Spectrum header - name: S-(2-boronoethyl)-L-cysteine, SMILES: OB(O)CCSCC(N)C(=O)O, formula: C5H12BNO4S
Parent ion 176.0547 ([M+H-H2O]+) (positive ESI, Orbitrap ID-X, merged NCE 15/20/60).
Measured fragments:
mz:58.9950 ab:100, mz:86.0035 ab:52, mz:86.9900 ab:43, mz:102.0180 ab:10, mz:107.0002 ab:37, mz:125.0108 ab:9, mz:146.0073 ab:9, mz:159.0285 ab:78
